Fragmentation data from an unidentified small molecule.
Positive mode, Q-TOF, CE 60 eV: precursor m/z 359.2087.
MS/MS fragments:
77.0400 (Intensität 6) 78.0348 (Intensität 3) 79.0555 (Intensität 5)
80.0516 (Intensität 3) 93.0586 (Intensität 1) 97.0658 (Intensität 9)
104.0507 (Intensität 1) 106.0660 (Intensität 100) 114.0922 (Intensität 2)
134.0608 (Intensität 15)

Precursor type [M+H]+; M(neutral) = 359.2087 - 1.0073 = 358.2014 Da.
formula_candidates=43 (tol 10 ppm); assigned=C19H26N4O3; error=+2.6 ppm; rdbe=9
What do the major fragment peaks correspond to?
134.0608 C8H8NO+, loss of C11H19N3O2
106.0660 C7H8N+, loss of C12H19N3O3
97.0658 C6H9O+, loss of C13H18N4O2
79.0555 C6H7+, loss of C13H20N4O3
77.0400 C6H5+, loss of C13H22N4O3
Cleaved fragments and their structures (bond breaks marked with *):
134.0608 *C(=O)CCc1ccncc1
106.0660 *CCc1ccncc1
97.0658 *C(*)C1CCOCC1
The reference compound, c1cc(CCC(=O)NC(c2nc(C(C)C)no2)C2CCOCC2)ccn1, has the formula C19H26N4O3.
Some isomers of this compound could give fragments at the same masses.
